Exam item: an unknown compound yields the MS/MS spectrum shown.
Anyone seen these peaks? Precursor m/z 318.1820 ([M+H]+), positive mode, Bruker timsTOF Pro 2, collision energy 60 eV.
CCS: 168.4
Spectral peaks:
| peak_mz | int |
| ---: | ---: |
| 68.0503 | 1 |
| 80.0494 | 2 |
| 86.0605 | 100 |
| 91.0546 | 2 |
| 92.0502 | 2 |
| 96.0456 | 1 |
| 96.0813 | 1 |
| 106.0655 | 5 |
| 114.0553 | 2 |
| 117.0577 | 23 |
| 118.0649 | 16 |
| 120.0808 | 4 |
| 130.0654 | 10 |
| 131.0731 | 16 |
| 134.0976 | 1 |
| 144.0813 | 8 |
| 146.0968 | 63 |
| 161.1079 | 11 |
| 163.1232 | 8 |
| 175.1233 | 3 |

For [M+H]+ the neutral molecule weighs 318.1820 - 1.0073 = 317.1747.
A 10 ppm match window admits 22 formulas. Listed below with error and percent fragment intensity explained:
C10H23N9OS +0.3 ppm, 84%
C17H23N3O3 +2.5 ppm, 92%
C11H24N7O2P +5.7 ppm, 87%
C10H20FN9O2 +7.3 ppm, 86%
C12H21F2N7O -9.0 ppm, 85%
Fragment-based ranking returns C17H23N3O3; error = +2.5 ppm, RDBE = 8.
Explaining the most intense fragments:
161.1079 C10H13N2+, loss of C7H11NO3
146.0968 C10H12N+, loss of C7H12N2O3
131.0731 C9H9N+, loss of C8H15N2O3
130.0654 C9H8N+, loss of C8H16N2O3
118.0649 C8H8N+, loss of C9H16N2O3
117.0577 C8H7N+, loss of C9H17N2O3
86.0605 C4H8NO+, loss of C13H16N2O2
Which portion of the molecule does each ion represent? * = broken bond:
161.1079 *N1CCC(c2ccccn2)CC1
146.0968 *CCC(CC*)c1ccccn1
Identified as 1-{2-[4-(pyridin-2-yl)piperidine-1-carbonyl]morpholin-4-yl}ethan-1-one (C17H23N3O3); SMILES: CC(=O)N1CCOC(C(=O)N2CCC(c3ccccn3)CC2)C1
